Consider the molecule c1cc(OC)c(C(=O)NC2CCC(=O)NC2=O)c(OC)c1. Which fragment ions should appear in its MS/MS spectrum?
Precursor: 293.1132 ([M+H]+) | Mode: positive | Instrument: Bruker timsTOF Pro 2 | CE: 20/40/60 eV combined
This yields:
over 30%: 165.0551
5 to 30%: 107.0135; 122.0361; 150.0316
up to 5%: 77.0396
CCS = 163.3
